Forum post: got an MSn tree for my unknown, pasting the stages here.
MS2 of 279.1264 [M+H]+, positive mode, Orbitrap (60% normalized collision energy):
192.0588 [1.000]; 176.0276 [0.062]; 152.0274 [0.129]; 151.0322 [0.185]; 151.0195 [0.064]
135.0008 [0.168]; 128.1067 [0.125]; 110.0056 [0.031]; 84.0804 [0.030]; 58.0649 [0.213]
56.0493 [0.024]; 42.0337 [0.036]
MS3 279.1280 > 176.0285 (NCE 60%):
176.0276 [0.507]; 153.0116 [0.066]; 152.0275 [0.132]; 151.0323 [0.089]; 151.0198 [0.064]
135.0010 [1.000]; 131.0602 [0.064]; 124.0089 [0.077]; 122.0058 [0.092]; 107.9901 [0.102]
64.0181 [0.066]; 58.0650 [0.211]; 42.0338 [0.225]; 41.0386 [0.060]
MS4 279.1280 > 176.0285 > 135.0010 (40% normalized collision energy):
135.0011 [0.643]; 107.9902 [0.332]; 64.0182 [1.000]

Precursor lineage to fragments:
C13H19N4OS+ -(C5H13NO)-> C8H6N3S+ -(C2H3N)-> C6H3N2S+
1. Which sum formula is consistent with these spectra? C13H18N4OS
2. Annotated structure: CC(CN1CCOCC1)Nc1ncnc2sccc12
